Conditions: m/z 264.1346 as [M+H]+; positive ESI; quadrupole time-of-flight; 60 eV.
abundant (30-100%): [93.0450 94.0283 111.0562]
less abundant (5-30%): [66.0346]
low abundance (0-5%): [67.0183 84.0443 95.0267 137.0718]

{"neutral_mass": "263.1270", "candidate_formulas": "C13H17N3O3 (+1.3 ppm), C11H19F2N3S (+2.1 ppm), C13H20ClF2N (+7.9 ppm); 11 CHNOPSFCl formulas within 10 ppm", "formula": "C13H17N3O3", "fragments": "111.0562 C5H7N2O+, 94.0283 C5H4NO+, 93.0450 C5H5N2+", "smiles": "c1(NC(=O)C(C)NC(=O)C2CCC2)ncccc1O"}
